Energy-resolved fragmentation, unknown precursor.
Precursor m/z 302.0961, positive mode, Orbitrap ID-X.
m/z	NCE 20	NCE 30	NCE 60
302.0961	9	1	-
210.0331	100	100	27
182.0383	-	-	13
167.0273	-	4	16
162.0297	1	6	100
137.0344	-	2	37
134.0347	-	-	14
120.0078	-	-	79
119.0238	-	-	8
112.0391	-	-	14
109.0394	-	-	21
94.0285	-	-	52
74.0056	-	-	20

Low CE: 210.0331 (C8H8N3O2S+) most intense. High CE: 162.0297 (C7H4N3O2+) most intense.
Adduct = [M+H]+
Formula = C15H15N3O2S
Smiles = O=C1CC(c2ccc(C)cc2)c2c([nH]c(SC)nc2=O)N1
